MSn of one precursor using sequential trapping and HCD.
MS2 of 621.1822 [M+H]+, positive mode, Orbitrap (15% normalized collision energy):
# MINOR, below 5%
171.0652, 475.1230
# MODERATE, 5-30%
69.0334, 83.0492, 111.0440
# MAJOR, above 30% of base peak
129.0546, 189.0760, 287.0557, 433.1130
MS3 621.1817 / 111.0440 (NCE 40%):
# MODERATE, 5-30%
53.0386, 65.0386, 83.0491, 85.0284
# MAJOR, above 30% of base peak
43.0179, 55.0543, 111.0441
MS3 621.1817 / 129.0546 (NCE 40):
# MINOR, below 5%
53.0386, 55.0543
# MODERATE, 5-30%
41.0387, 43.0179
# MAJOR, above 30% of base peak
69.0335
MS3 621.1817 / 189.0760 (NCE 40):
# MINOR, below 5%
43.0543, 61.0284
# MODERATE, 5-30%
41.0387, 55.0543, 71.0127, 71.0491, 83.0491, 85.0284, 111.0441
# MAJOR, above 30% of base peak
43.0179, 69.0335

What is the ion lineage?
C29H33O15+, minus C23H26O13 gives C6H7O2+
C29H33O15+, minus C23H24O12 gives C6H9O3+
C29H33O15+, minus C21H20O10 gives C8H13O5+
Best-fit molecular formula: C29H32O15. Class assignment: Phenylpropanoids and polyketides > Flavonoids > Flavonoid glycosides. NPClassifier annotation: Shikimates and Phenylpropanoids > Flavonoids > Flavonols. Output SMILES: CC(=O)OC1C(C)OC(Oc2c(-c3ccc(O)cc3)oc3cc(OC4OC(C)C(O)C(O)C4O)cc(O)c3c2=O)C(O)C1O. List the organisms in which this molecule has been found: Epimedium sutchuenense, Dryopteris crassirhizoma.
